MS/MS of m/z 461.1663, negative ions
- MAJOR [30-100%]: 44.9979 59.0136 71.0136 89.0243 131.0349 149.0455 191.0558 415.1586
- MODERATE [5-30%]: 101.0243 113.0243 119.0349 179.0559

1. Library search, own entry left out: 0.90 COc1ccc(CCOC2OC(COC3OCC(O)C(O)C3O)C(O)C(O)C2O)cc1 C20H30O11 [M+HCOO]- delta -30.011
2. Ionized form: [M+HCOO]-
3. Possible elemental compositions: C19H28O10 (-0.4 ppm), C21H31ClFO3P (-0.6 ppm), C24H30ClO2P (+2.2 ppm); 71 CHNOPSFCl formulas within 5 ppm
4. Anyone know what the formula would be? C19H28O10
5. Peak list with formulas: 149.0455 C5H9O5-; 89.0243 C3H5O3-; 59.0136 C2H3O2-
6. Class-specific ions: 113.0243 = hexuronic-acid or hexose ring fragment; 59.0136 = acetate or sugar cross-ring ion
7. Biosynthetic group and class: Shikimates and Phenylpropanoids; Phenylethanoids (C6-C2)
8. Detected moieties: alcohol; glycoside; benzene ring
9. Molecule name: 2-Phenylethyl beta-primeveroside
10. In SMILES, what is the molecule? c1(CCOC2OC(COC3OCC(O)C(O)C3O)C(O)C(O)C2O)ccccc1
11. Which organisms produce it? Rhodiola sacra, Rhodiola chrysanthemifolia, Helichrysum arenarium, Camellia sinensis and 6 more
12. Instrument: Orbitrap ID-X
13. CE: merged NCE 20/30/60
